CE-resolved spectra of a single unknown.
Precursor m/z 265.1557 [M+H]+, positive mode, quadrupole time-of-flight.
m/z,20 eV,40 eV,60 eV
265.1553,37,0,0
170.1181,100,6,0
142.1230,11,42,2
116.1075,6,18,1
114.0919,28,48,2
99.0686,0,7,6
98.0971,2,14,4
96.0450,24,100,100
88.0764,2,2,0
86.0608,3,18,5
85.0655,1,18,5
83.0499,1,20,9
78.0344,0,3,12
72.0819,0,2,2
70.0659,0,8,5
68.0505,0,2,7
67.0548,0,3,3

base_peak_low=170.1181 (C9H16NO2+); base_peak_high=96.0450 (C5H6NO+)
Fragments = 170.1181 C9H16NO2+; 142.1230 C8H16NO+; 116.1075 C6H14NO+; 114.0919 C6H12NO+; 98.0971 C6H12N+; 96.0450 C5H6NO+; 86.0608 C4H8NO+; 85.0655 C5H9O+
Formula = C14H20N2O3
Name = N-methyl-N-{[(2S)-oxolan-2-yl]methyl}-2-(pyridin-3-yloxy)propanamide
Smiles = CC(Oc1cccnc1)C(=O)N(C)CC1CCCO1
